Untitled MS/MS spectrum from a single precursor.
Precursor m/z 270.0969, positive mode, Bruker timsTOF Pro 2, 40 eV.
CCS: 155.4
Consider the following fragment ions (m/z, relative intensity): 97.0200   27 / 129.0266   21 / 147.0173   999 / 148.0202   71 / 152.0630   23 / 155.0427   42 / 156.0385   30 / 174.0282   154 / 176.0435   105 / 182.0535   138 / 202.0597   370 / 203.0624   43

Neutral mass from [M+H]+: 270.0969 - 1.0073 = 269.0896 Da.
Searched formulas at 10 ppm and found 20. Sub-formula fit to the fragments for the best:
C10H17F2NO3S -0.4 ppm, 54%
C8H11F4N5O -1.3 ppm, 61%
C6H16FN7S2 +1.3 ppm, 86%
C11H10F3N5 +2.9 ppm, 94%
C8H14F3N5S -9.6 ppm, 57%
Result: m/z 152.0630 explained (C7H7FN3+, C11H10F3N5); not explained (C6H16FN7S2).
Consensus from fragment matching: C11H10F3N5 (+2.9 ppm error, RDBE 8).
Assigned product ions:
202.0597 C8H7F3N3+, loss of C3H4N2
182.0535 C8H6F2N3+, loss of C3H5FN2
176.0435 C6H5F3N3+, loss of C5H6N2
174.0282 C6H3F3N3+, loss of C5H8N2
156.0385 C6H4F2N3+, loss of C5H7FN2
155.0427 C7H5F2N2+, loss of C4H6FN3
147.0173 C5H2F3N2+, loss of C6H9N3
Fragment-to-structure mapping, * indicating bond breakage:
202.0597 *C1CN(c2nccc(C(F)(F)F)n2)C1
147.0173 *c1nccc(C(F)(F)F)n1
Annotation: C1C(n2cccn2)CN1c1nccc(C(F)(F)F)n1, C11H10F3N5
